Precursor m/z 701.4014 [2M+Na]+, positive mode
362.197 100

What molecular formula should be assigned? C19H25N5O. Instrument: Bruker timsTOF Pro 2. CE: 60 eV. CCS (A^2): 279.5.
